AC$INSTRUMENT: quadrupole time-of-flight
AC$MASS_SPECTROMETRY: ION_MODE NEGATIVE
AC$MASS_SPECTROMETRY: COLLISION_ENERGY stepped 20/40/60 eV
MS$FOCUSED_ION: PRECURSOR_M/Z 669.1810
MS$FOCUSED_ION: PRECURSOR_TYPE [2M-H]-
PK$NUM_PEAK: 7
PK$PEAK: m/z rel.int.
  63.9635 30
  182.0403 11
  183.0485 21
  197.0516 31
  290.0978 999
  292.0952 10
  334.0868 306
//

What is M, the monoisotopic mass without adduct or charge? 335.0940
MolecularFormula: C15H17N3O4S
Tentative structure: c1ccnc(CNS(=O)(=O)c2ccc(C(C)(C)C(=O)O)cc2)n1
Substance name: 2-methyl-2-(4-{[(pyrimidin-2-yl)methyl]sulfamoyl}phenyl)propanoic acid
